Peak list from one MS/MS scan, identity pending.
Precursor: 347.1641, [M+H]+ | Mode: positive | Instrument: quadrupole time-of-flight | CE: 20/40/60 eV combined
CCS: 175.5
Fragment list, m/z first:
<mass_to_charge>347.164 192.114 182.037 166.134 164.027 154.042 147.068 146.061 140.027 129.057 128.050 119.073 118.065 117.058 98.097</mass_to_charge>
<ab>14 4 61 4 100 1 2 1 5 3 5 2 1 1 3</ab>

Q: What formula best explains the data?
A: C18H23ClN4O
Q: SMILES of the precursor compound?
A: CCNc1ccc(Cl)cc1C(=O)N1CCC(Cn2cccn2)CC1
